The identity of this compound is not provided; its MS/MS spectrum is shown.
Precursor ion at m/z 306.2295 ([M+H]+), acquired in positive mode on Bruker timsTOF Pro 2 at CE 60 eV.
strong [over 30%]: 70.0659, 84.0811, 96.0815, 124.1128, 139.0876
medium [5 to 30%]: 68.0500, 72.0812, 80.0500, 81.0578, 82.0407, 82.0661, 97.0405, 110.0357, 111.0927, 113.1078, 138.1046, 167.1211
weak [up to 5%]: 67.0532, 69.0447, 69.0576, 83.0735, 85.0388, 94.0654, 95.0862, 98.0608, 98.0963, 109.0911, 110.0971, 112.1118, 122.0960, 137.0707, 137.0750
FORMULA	C16H27N5O
SMILES	CC(C)Cn1cc(NC(=O)N2CCC(N3CCCC3)C2)cn1
